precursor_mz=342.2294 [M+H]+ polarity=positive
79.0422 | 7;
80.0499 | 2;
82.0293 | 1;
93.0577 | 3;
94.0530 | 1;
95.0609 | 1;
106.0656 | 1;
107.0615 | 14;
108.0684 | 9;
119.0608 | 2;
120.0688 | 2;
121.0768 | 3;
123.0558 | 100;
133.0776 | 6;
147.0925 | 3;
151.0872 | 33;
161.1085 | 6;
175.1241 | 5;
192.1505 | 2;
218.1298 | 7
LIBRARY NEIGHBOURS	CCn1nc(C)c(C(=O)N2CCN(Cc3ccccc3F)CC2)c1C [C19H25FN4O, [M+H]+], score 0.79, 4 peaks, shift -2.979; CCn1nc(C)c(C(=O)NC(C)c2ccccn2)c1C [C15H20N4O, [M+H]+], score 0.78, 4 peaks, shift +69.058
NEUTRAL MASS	341.2216
FORMULA	C19H27N5O
SMILES	CCn1nc(C)c(C(=O)NCC2CCN(c3ccncc3)CC2)c1C
INSTRUMENT	Bruker timsTOF Pro 2
COLLISION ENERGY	60 eV
CCS	193.8
